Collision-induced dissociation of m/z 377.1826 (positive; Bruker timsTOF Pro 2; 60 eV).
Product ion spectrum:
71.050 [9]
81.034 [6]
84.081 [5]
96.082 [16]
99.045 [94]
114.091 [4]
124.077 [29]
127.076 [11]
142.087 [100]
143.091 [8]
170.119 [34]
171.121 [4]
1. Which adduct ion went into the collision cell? [M+H]+
2. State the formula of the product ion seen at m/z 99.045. C5H7O2+
3. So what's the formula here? C18H24N4O5
4. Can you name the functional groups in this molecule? ester, amide, tertiary amine, benzene ring, piperidine
5. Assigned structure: CCOC(=O)C1CCCN(CC(=O)Nc2cc(C(N)=O)cc(C(N)=O)c2)C1
6. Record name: ethyl 1-{[(3,5-dicarbamoylphenyl)carbamoyl]methyl}piperidine-3-carboxylate
